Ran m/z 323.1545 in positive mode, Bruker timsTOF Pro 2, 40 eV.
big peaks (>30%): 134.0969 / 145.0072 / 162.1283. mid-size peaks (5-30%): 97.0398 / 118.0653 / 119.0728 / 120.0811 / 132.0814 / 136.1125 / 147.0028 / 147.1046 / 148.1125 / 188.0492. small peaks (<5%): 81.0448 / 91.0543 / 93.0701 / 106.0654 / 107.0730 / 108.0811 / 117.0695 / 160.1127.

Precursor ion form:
[M+H]+
Molecular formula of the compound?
C15H22N4O2S
2D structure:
CCN(CCNS(=O)(=O)c1cnn(C)c1)c1ccccc1C
